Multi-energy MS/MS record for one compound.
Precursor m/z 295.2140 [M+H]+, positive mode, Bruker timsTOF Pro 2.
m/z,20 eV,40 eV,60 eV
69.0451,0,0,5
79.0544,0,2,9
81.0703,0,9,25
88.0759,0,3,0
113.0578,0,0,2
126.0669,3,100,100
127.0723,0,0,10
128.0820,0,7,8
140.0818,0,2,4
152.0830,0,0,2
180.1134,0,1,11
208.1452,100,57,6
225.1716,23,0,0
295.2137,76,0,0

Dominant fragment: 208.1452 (C11H18N3O+) at low energy, 126.0669 (C5H8N3O+) at high energy.
Annotate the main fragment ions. 225.1716 C11H21N4O+; 208.1452 C11H18N3O+; 180.1134 C9H14N3O+; 126.0669 C5H8N3O+; 81.0703 C6H9+
What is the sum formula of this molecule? C15H26N4O2
In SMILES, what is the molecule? CC(C)C(=O)NC1CCCCC1Cc1nn(C)c(=O)n1C
